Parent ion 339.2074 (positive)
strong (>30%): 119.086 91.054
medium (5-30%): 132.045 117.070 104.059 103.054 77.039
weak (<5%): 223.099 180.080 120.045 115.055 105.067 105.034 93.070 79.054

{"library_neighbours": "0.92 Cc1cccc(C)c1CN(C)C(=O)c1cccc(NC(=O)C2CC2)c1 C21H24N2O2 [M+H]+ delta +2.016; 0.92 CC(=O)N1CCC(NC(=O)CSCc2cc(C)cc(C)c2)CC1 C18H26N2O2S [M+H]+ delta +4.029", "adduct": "[M+H]+", "formula": "C21H26N2O2", "fragments": "132.045 C8H6NO+; 119.086 C9H11+; 117.070 C9H9+; 91.054 C7H7+; 77.039 C6H5+", "diagnostic_ions": "105.034 = benzoyl, 91.054 = benzyl/tropylium, 77.039 = phenyl", "smiles": "Cc1ccc(C)c(CNc2ccccc2C(=O)N2CCCC(O)C2)c1", "instrument": "Bruker timsTOF Pro 2", "collision_energy": "60 eV", "ccs": "180.4"}
